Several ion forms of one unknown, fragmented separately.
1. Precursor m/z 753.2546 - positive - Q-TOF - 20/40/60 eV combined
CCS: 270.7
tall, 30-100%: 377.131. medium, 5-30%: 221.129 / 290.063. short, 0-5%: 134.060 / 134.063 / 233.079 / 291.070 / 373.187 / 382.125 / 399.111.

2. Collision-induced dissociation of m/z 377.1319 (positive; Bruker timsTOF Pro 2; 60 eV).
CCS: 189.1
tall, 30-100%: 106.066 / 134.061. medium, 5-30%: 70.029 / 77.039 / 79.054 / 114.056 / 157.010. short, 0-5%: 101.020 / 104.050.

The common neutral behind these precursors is 376.1237 from 753.2546 as [2M+H]+; 376.1246 from 377.1319 as [M+H]+.
formula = C19H18F2N2O4
fragments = from the [2M+H]+ precursor, 377.131 C19H19F2N2O4+; 290.063 C15H10F2NO3+; 221.129 C12H17N2O2+; 134.060 C8H8NO+
smiles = Cc1c(NC(=O)c2c(O)cc(F)cc2F)cccc1C(=O)N1CCOCC1
